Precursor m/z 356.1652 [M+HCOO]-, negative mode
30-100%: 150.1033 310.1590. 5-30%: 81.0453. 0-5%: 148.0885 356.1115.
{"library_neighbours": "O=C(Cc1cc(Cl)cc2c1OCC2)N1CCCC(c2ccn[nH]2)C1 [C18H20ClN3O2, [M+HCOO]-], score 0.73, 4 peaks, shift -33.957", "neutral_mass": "311.1667", "formula": "C15H25N3O2S", "fragments": "310.1590 C15H24N3O2S-, 150.1033 C8H12N3-, 81.0453 C4H5N2-", "smiles": "CC1CC(C)(CS(=O)(=O)N2CCCC(c3ccn[nH]3)C2)C1", "instrument": "Bruker timsTOF Pro 2", "collision_energy": "20/40/60 eV combined", "ccs": "181.8"}
